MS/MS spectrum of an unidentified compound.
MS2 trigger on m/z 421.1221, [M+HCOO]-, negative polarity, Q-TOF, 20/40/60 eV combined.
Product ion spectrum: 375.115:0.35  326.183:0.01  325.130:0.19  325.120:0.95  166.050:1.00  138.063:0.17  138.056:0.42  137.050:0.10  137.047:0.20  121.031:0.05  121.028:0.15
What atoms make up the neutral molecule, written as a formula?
C19H18F2N2O4
Annotation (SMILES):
O=C(NCc1cc2c(cc1OC(F)F)OCO2)NCC1Cc2ccccc21
